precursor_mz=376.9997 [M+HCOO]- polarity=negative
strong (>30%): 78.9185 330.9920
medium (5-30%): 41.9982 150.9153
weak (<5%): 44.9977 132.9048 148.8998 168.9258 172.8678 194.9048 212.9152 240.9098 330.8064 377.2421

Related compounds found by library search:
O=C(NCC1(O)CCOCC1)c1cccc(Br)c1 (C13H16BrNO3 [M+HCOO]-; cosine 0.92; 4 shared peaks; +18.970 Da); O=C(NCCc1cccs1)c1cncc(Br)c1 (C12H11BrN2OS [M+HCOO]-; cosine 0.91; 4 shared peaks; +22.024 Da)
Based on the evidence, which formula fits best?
C11H13BrN2O5
Formula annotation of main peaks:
78.9185 Br-; 41.9982 CNO-
Q: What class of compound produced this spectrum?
Pyrimidine nucleosides / Pyrimidine 2-deoxyribonucleosides
Please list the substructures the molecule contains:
alcohol; pyrimidine
Which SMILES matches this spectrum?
O=c1[nH]c(=O)n(C2CC(O)C(CO)O2)cc1C=CBr
Putative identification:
Brivudine
Instrument:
Orbitrap ID-X, MSn scans merged into one pseudo-MS2
Energy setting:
stepped or merged NCE 15/20/40/60
